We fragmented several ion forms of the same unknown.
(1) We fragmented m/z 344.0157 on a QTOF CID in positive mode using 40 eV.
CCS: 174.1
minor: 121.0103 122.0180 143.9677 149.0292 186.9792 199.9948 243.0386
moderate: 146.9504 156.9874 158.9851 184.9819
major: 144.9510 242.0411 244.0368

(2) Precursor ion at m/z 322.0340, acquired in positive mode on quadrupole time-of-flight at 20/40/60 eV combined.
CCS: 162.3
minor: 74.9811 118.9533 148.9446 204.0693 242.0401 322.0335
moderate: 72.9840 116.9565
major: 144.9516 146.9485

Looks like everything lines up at 321.0265 from 344.0157 as [M+Na]+, 321.0267 from 322.0340 as [M+H]+ neutral.
Question: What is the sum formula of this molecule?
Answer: C12H16ClNO3S2
Question: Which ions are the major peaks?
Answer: from the [M+Na]+ precursor, 242.0411 C11H13ClNOS+; 199.9948 C8H7ClNOS+; 184.9819 C8H6ClOS+; 144.9510 C5H2ClOS+
Question: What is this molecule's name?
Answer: 5-chloro-N-cyclopropyl-N-(1-methanesulfonylpropan-2-yl)thiophene-2-carboxamide
Question: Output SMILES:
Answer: CC(CS(C)(=O)=O)N(C(=O)c1ccc(Cl)s1)C1CC1
